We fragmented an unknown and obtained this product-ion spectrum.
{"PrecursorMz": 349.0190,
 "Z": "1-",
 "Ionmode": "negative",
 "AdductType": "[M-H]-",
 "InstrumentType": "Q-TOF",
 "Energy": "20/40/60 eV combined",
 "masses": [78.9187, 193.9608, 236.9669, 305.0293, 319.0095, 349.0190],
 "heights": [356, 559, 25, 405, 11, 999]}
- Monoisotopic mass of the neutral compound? 350.0266
- Neutral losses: CO2 (carbon dioxide) to 305.0293
- Structurally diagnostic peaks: 78.9187 = bromide
- Formula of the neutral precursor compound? C15H15BrN2O3
- Present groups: carboxylic acid, amide, benzene ring, indole, pyrrolidine, aryl bromide
- Propose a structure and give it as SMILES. CC1(C(=O)O)CCN(C(=O)c2[nH]c3ccccc3c2Br)C1
- Compound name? 1-(3-bromo-1H-indole-2-carbonyl)-3-methylpyrrolidine-3-carboxylic acid
